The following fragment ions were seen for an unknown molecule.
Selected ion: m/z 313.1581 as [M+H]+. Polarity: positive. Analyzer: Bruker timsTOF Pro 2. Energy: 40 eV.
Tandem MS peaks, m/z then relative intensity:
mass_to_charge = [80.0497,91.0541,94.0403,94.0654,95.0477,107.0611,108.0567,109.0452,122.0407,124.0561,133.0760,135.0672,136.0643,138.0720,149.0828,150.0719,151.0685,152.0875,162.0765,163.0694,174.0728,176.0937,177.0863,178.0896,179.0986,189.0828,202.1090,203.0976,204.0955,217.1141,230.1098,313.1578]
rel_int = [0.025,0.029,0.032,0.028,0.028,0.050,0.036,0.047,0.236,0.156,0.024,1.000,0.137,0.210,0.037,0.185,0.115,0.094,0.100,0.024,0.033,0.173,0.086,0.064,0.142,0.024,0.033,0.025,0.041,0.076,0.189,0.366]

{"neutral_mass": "312.1499", "precursor_ion": "C16H18FN6+", "fragments": "179.0986 C10H12FN2+; 176.0937 C8H10N5+; 151.0685 C8H8FN2+; 150.0719 C9H9FN+; 138.0720 C8H9FN+; 135.0672 C6H7N4+; 124.0561 C7H7FN+; 122.0407 C7H5FN+", "diagnostic_ions": "109.0452 = fluorobenzyl", "formula": "C16H17FN6", "rdbe": "11", "groups": "aniline nitrogen, benzene ring, piperazine, aryl fluoride", "smiles": "Cc1nnc2ccc(N3CCN(c4ccccc4F)CC3)nn12"}
